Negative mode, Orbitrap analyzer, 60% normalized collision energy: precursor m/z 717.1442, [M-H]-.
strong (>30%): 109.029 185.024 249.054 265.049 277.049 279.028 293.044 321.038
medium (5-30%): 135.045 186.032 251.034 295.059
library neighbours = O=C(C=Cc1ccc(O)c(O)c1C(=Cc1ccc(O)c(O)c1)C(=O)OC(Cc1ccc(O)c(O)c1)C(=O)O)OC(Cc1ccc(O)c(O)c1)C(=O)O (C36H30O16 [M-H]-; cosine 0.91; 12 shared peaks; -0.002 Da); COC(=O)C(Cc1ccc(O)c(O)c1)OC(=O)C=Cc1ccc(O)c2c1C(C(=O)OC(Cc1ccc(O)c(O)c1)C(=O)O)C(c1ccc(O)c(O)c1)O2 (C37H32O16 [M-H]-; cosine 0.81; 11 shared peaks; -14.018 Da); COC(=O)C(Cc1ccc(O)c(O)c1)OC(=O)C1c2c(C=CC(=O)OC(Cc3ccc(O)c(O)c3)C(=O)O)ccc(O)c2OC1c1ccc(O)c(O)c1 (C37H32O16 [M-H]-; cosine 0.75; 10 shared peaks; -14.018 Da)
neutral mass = 718.1534
formula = C36H30O16
fragments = 321.038 C18H9O6-, 293.044 C17H9O5-, 279.028 C16H7O5-, 277.049 C17H9O4-, 265.049 C16H9O4-, 249.054 C16H9O3-, 185.024 C11H5O3-, 109.029 C6H5O2-
class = Phenylpropanoids and polyketides > 2-arylbenzofuran flavonoids
np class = Shikimates and Phenylpropanoids > Lignans
groups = carboxylic acid; ester; phenol; benzene ring
smiles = O=C(C=Cc1ccc(O)c2c1C(C(=O)OC(Cc1ccc(O)c(O)c1)C(=O)O)C(c1ccc(O)c(O)c1)O2)OC(Cc1ccc(O)c(O)c1)C(=O)O
name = Salvianolic acid B
reported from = Salvia miltiorrhiza, Salvia yunnanensis, Salvia chinensis, Lithospermum erythrorhizon and others
